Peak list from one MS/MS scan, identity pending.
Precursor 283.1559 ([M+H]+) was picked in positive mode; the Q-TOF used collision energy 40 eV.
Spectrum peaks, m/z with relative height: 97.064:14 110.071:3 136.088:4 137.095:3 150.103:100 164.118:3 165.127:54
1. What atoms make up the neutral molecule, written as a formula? C16H18N4O
2. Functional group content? nitrile; benzene ring
3. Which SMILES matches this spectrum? CC1(C)CCc2nnc(COc3ccc(C#N)cc3)n2C1
